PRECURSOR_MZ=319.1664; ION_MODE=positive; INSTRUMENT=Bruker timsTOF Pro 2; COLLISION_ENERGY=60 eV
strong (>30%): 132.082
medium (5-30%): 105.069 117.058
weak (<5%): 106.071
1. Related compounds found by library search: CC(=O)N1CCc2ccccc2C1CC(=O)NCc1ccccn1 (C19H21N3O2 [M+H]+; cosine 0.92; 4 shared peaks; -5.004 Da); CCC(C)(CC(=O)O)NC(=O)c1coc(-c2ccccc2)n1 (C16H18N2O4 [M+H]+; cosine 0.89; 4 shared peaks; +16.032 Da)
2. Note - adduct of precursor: [M+H]+
3. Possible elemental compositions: C20H21F3 (-1.3 ppm), C16H27ClO4 (-2.1 ppm), C17H22N2O4 (+3.7 ppm), C12H20F2N6O2 (-7.7 ppm), C22H22O2 (-9.0 ppm); 36 CHNOPSFCl formulas within 10 ppm
4. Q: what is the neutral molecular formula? C17H22N2O4
5. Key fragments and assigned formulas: 132.082 C9H10N+; 117.058 C8H7N+; 105.069 C8H9+
6. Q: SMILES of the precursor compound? C(CC)(NC(=O)CC1c2ccccc2CCN1C(C)=O)C(=O)O
7. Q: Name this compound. 2-[2-(2-acetyl-1,2,3,4-tetrahydroisoquinolin-1-yl)acetamido]butanoic acid
